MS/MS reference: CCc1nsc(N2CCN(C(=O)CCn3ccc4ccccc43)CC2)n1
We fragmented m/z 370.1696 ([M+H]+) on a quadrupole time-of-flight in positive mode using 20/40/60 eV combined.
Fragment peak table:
(103.0551,4) / (130.0662,82) [C9H8N+] / (132.0820,3) [C9H10N+] / (156.0600,3) [C6H10N3S+] / (199.1022,22) [C8H15N4S+] / (253.1130,5) [C11H17N4OS+] / (370.1715,100) [C19H24N5OS+]
Collision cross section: 177.6
